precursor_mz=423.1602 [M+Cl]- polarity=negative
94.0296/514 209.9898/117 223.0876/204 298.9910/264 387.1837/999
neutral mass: 388.1899
candidate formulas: C10H23F3N10O3 (+0.3 ppm), C23H24N4O2 (+2.2 ppm), C13H31ClFN6O2P (-2.8 ppm); 45 CHNOPSFCl formulas within 5 ppm
formula: C23H24N4O2
smiles: Cc1ccc(Cc2ccccn2)cc1NC(=O)c1cncc(N2CCOCC2)c1
instrument: Orbitrap ID-X, MSn scans merged into one pseudo-MS2
collision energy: stepped or merged NCE 15/20/40/60
